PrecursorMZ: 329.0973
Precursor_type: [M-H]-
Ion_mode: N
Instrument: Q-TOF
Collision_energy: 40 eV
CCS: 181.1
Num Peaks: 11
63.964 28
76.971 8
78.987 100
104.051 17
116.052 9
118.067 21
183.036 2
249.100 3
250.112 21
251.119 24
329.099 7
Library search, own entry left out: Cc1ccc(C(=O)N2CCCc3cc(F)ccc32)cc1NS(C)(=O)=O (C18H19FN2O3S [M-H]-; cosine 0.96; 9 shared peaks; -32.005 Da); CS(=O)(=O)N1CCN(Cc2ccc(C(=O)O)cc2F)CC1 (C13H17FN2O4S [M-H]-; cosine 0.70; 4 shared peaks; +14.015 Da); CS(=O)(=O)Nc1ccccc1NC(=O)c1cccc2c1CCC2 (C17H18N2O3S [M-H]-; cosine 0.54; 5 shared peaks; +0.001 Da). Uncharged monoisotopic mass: 330.1038. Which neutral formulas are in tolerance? C17H18N2O3S (+2.3 ppm), C16H23ClO3S (-3.2 ppm), C12H25Cl2N2O2P (+4.6 ppm), C13H24ClFO4S (-6.7 ppm); 74 CHNOPSFCl formulas within 10 ppm. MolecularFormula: C17H18N2O3S. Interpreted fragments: 251.119 C16H15N2O-, 250.112 C16H14N2O-, 118.067 C8H8N-, 78.987 CH3O2S-, 63.964 O2S-. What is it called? N-[5-(2,3-dihydro-1H-indole-1-carbonyl)-2-methylphenyl]methanesulfonamide. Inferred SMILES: Cc1ccc(C(=O)N2CCc3ccccc32)cc1NS(C)(=O)=O.
